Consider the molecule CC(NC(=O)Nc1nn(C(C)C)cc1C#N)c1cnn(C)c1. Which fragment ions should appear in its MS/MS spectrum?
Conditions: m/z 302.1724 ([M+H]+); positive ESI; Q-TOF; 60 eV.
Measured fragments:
67.042:10 68.050:9 80.050:6[C5H6N+] 81.045:4[C4H5N2+] 82.065:16 83.061:15[C4H7N2+] 94.053:5[C5H6N2+] 109.076:100[C6H9N2+]
Ion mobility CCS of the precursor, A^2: 173.8
